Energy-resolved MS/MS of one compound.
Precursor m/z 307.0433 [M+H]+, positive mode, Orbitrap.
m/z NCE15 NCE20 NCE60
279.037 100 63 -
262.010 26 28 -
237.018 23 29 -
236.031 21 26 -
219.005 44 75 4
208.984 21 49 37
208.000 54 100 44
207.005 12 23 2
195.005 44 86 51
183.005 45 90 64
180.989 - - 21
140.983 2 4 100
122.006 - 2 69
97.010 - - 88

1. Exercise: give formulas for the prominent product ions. 219.005 C10H7N2S2+; 208.984 C8H5N2OS2+; 207.005 C9H7N2S2+; 195.005 C8H7N2S2+; 183.005 C7H7N2S2+; 180.989 C7H5N2S2+
2. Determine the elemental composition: C11H10N6OS2
3. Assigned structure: O=C(CCn1cnnn1)Nc1nc(-c2cccs2)cs1
